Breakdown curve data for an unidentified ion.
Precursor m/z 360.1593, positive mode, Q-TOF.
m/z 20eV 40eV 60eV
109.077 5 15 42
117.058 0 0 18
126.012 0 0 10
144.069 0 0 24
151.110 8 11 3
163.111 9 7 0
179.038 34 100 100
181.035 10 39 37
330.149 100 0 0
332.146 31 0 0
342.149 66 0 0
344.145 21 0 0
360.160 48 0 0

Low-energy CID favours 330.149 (C17H21ClN5+), whereas high-energy CID favours 179.038 (C9H8ClN2+).
1. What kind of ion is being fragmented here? [M+H]+
2. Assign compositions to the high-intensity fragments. 342.149 C18H21ClN5+, 330.149 C17H21ClN5+, 179.038 C9H8ClN2+, 144.069 C9H8N2+, 117.058 C8H7N+, 109.077 C6H9N2+
3. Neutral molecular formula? C18H22ClN5O
4. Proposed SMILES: Cc1c(C2OCCC2NCc2nc3cc(Cl)ccc3n2C)cnn1C
